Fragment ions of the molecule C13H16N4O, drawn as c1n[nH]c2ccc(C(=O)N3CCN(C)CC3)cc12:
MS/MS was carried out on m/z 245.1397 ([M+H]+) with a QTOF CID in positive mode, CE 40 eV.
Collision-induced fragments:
strong (>30%): 145.040 [C8H5N2O+] 117.045 [C7H5N2+]
medium (5-30%): 90.034
